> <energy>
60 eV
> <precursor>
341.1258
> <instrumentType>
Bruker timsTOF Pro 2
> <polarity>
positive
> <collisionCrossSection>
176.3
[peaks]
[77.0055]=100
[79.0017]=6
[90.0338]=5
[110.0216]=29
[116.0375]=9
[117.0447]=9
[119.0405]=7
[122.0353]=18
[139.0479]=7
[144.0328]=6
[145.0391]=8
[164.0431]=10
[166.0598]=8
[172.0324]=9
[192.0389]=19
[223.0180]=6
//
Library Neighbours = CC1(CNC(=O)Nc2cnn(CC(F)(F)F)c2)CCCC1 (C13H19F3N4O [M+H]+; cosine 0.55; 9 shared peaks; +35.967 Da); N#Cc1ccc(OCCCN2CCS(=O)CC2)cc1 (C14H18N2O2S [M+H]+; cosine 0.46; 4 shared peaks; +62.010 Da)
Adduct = [M+H]+
Candidate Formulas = C12H19F3N4O2S (+1.3 ppm), C16H21ClN2O4 (-1.4 ppm), C11H18F2N4O6 (-2.7 ppm), C12H22FN2O6P (-4.2 ppm); 73 CHNOPSFCl formulas within 10 ppm
Formula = C12H19F3N4O2S
Fragments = 192.0389 C6H5F3N3O+; 122.0353 C5H4N3O+; 77.0055 C2H5OS+
Smiles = CC(C)(C)S(=O)CCNC(=O)Nc1cnn(CC(F)(F)F)c1
